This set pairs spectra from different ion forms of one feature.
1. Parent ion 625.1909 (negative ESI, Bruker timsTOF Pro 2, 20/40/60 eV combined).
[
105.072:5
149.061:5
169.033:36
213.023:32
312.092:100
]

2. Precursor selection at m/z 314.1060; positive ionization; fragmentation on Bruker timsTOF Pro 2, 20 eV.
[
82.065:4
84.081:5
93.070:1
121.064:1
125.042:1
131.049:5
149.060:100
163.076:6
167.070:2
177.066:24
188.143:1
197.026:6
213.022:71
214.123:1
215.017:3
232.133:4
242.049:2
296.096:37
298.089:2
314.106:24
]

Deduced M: 313.0991 from 625.1909 as [2M-H]-; 313.0987 from 314.1060 as [M+H]+.
Give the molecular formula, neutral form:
C14H19NO5S
Exercise: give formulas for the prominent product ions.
from the [M+H]+ precursor, 296.096 C14H18NO4S+; 213.022 C9H9O4S+; 197.026 C9H9O3S+; 149.060 C9H9O2+; 84.081 C5H10N+
Annotated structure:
CCC1(O)CN(S(=O)(=O)c2cc(C(=O)O)c(C)cc2C)C1
